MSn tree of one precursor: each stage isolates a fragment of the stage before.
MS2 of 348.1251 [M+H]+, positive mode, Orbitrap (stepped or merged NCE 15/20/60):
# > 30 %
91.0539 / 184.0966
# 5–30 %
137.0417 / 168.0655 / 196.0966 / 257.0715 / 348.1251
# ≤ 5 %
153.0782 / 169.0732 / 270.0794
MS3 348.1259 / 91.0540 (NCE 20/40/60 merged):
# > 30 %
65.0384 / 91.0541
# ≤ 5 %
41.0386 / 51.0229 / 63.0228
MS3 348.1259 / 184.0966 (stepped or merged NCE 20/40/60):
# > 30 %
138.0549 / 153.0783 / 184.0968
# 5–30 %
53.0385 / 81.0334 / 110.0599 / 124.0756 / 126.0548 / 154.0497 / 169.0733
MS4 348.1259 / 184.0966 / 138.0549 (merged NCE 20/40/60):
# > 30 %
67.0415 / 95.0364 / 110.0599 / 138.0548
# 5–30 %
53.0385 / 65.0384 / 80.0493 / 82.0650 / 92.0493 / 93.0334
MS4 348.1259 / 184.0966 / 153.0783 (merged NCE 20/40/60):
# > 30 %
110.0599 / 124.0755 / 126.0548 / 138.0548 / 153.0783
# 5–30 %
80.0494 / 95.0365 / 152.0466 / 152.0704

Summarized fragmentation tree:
C18H22NO4S+, minus C11H15NO4S gives C7H7+
C18H22NO4S+, minus C9H8OS gives C9H14NO3+, minus C2H6O gives C7H8NO2+
C18H22NO4S+, minus C9H8OS gives C9H14NO3+, minus CH3O gives C8H11NO2+
Formula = C18H21NO4S
Smiles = c1(NC(=O)CSCc2ccccc2)cc(OC)c(OC)c(OC)c1
